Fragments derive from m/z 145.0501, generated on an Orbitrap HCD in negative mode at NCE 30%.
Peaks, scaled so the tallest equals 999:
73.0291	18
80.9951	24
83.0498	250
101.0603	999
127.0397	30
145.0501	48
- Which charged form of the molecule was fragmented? [M-H]-
- Candidate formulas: C6H10O4 (-3.6 ppm)
- Give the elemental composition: C6H10O4
- Superclass/class: Fatty Acyls / Fatty acids and conjugates
- Which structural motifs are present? carboxylic acid
- Resolved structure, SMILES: CC(CCC(=O)O)C(=O)O
- Known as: 2-METHYLGLUTARIC ACID
